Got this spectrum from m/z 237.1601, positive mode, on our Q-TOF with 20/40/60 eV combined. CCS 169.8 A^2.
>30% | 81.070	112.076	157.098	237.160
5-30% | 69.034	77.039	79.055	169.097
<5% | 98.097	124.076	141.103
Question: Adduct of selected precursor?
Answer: [M+H-CH3OH]+
Question: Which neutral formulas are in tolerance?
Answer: C14H24N2O3 (+1.3 ppm), C11H25FN2O4 (-3.0 ppm), C8H25N6O2P (+5.1 ppm), C12H21FN6 (-8.0 ppm), C14H24F4 (-8.9 ppm); 10 CHNOPSFCl formulas within 10 ppm
Question: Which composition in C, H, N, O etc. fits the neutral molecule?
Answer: C14H24N2O3
Question: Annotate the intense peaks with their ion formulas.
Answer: 157.098 C7H13N2O2+; 112.076 C6H10NO+; 81.070 C6H9+
Question: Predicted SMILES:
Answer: COC1(CCNC(=O)C2CC(C)CC(=O)N2)CCC1
